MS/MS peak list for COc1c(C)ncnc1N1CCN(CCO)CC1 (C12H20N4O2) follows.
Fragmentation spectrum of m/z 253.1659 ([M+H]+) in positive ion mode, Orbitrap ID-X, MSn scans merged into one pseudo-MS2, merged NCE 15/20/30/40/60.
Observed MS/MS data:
Masse 42.0338 Int. 3
Masse 45.0333 Int. 2
Masse 54.0338 Int. 4
Masse 55.0416 Int. 5
Masse 69.0446 Int. 5
Masse 70.0648 Int. 5
Masse 81.0447 Int. 5
Masse 82.0287 Int. 3
Masse 100.0754 Int. 4
Masse 110.0472 Int. 6
Masse 122.0712 Int. 9
Masse 138.0659 Int. 6
Masse 150.0661 Int. 27
Masse 151.0739 Int. 55
Masse 166.0975 Int. 86
Masse 253.1660 Int. 100
